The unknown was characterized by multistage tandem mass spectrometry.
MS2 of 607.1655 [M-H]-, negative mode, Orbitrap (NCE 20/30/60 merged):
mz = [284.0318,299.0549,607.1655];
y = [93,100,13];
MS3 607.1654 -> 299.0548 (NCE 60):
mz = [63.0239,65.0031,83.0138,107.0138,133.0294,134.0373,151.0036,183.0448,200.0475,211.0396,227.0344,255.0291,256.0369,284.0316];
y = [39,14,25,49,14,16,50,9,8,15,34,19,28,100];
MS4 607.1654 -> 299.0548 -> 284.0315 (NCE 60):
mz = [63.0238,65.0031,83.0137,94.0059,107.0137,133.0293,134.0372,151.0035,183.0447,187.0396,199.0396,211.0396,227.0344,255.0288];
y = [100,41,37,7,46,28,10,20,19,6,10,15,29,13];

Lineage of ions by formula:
C28H31O15- -(C12H20O9)-> C16H11O6- -(CH3)-> C15H8O6-
Empirical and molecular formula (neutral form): C28H32O15. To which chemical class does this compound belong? Flavonoids / Flavonoid glycosides. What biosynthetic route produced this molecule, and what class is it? Shikimates and Phenylpropanoids > Flavonoids. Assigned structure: COc1ccc(-c2cc(=O)c3c(O)cc(OC4OC(COC5OC(C)C(O)C(O)C5O)C(O)C(O)C4O)cc3o2)cc1O. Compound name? diosmin. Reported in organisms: Citrus reticulata, Citrus deliciosa, Pratia nummularia, among others.
